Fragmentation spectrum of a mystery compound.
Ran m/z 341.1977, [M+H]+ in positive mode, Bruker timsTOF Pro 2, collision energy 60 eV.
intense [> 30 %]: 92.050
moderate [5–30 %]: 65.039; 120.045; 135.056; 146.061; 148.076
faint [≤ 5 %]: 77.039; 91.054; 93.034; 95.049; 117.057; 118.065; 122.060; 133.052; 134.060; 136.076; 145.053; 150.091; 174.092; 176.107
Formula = C19H24N4O2
Rdbe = 10
Groups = aniline nitrogen, urea, benzene ring, pyridine
Smiles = CCN1CC(CN(C)C(=O)NCc2ccccn2)Oc2ccccc21
Name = 3-[(4-ethyl-3,4-dihydro-2H-1,4-benzoxazin-2-yl)methyl]-3-methyl-1-[(pyridin-2-yl)methyl]urea
